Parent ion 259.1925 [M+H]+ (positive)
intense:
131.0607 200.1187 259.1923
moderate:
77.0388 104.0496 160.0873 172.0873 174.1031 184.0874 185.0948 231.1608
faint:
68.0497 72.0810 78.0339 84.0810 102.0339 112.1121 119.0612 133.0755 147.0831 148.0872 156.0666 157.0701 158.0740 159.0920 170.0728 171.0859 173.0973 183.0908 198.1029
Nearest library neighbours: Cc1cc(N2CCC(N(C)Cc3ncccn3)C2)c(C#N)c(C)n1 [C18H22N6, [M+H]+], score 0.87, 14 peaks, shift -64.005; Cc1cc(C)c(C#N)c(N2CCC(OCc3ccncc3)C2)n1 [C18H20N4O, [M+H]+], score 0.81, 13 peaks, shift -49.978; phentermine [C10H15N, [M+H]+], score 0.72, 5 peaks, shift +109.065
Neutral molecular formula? C15H22N4
RDBE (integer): 7
What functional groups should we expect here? tertiary amine; nitrile; pyridine; pyrrolidine
Compound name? 4-{3-[ethyl(methyl)amino]pyrrolidin-1-yl}-2,6-dimethylpyridine-3-carbonitrile
SMILES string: CCN(C)C1CCN(c2cc(C)nc(C)c2C#N)C1
Instrument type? Bruker timsTOF Pro 2
Energy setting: stepped 20/40/60 eV
CCS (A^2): 162.6
